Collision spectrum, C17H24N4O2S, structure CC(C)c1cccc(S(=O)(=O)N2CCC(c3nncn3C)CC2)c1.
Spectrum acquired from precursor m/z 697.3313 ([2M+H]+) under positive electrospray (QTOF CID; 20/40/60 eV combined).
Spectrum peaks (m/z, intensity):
Big peaks [above 30% of base peak]: m/z 349.170 [C17H25N4O2S+]
Mid-size peaks [5-30%]: m/z 282.106, 112.022 [C5H6NS+]
Small peaks [below 5%]: m/z 229.081
